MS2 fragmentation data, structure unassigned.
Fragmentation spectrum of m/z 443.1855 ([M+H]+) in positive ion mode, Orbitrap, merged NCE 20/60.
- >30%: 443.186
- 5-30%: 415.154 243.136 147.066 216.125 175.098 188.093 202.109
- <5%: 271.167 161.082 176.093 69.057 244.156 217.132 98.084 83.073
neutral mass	442.1787
precursor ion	C21H27N6O3S+
fragments	415.154 C19H23N6O3S+, 271.167 C14H19N6+, 243.136 C12H15N6+, 216.125 C11H14N5+, 202.109 C10H12N5+, 188.093 C9H10N5+, 175.098 C9H11N4+, 147.066 C7H7N4+
neutral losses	C2H4 (ethylene) to 415.154
formula	C21H26N6O3S
rdbe	12
groups	methoxy; aniline nitrogen; sulfonamide; benzene ring
smiles	COc1ccccc1S(=O)(=O)N1CCCN(c2ccc3nnc(C4CCC4)n3n2)CC1
